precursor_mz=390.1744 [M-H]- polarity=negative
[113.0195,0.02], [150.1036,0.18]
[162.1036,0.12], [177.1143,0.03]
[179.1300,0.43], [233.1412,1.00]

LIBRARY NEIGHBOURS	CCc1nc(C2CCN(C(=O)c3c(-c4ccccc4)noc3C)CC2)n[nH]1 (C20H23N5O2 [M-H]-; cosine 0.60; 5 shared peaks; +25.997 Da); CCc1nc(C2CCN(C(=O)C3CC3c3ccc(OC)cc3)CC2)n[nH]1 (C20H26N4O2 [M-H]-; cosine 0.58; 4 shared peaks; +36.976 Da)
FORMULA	C19H23F2N5O2
FRAGMENTS	233.1412 C12H17N4O-, 179.1300 C9H15N4-, 177.1143 C9H13N4-, 162.1036 C9H12N3-, 150.1036 C8H12N3-
RDBE	10
GROUPS	amide; benzene ring; piperidine; aryl fluoride
SMILES	CCc1nc(C2CCN(C(=O)CCNC(=O)c3ccc(F)cc3F)CC2)n[nH]1
INSTRUMENT	Bruker timsTOF Pro 2
COLLISION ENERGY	40 eV
CCS	187.4
